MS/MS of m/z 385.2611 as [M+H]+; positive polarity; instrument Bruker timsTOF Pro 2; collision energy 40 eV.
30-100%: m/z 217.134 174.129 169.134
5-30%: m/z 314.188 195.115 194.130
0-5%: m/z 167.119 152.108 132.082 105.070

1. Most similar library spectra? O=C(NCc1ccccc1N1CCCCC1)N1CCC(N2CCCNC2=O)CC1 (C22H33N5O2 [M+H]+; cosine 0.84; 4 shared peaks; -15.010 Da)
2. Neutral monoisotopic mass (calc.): 384.2525
3. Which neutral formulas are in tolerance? C14H34ClFN8O (+2.6 ppm), C22H32N4O2 (+3.4 ppm), C12H36N10S2 (-7.2 ppm); 36 CHNOPSFCl formulas within 10 ppm
4. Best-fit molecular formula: C22H32N4O2
5. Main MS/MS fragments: 314.188 C18H24N3O2+; 217.134 C13H17N2O+; 194.130 C10H16N3O+; 174.129 C12H16N+; 169.134 C9H17N2O+
6. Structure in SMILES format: CN1CCC2(CCN(C(=O)NC(CN3CCCC3)c3ccccc3)CC2)C1=O
